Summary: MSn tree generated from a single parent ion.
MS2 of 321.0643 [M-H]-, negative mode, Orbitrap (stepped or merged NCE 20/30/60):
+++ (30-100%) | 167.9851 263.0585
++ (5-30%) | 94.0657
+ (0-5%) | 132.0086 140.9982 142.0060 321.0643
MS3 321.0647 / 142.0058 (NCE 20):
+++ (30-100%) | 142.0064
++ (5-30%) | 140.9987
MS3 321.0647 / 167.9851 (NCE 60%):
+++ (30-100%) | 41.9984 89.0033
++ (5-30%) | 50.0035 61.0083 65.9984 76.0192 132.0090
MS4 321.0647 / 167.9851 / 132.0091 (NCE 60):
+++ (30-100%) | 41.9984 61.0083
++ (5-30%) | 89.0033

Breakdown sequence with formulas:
C15H14ClN2O4-, minus C9H9NO3 gives C6H5ClNO-
C15H14ClN2O4-, minus C8H11NO2 gives C7H3ClNO2-, minus ClH gives C7H2NO2-
FORMULA: C15H15ClN2O4
SMILES: Cc1cc(C(=O)Nc2ccc(OCC(=O)O)c(Cl)c2)c(C)[nH]1
